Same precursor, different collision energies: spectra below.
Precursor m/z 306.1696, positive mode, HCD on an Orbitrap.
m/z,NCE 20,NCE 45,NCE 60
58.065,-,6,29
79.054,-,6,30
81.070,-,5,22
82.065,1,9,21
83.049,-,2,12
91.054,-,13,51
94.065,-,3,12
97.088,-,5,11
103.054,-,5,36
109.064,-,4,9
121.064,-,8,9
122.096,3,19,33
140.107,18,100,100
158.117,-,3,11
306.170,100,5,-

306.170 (C17H24NO4+) dominates at low energy and 140.107 (C8H14NO+) at high energy.
How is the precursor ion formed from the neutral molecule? [M+H]+
Deduce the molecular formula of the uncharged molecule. C17H23NO4
Chemical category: Tropane alkaloids
Which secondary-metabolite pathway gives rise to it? Alkaloids / Ornithine alkaloids / Tropane alkaloids
Please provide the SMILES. CN1C2CC(OC(=O)C(CO)c3ccccc3)CC1C(O)C2
What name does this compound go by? anisodamine
